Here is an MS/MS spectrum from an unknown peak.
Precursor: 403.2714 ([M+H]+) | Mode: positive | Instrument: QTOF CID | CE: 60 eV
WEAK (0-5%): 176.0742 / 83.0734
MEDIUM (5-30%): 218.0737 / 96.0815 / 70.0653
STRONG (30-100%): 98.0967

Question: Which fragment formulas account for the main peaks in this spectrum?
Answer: 98.0967 C6H12N+; 96.0815 C6H10N+; 70.0653 C4H8N+
Question: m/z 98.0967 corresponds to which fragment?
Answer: C6H12N+
Question: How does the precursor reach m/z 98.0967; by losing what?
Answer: C16H23N3O3
Question: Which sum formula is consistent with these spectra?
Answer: C22H34N4O3
Question: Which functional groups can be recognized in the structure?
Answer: amide, tertiary amine, benzene ring, piperidine
Question: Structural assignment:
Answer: Cc1ccc(NC(=O)COC2CCN(C)CC2)cc1NC(=O)CN1CCCCC1
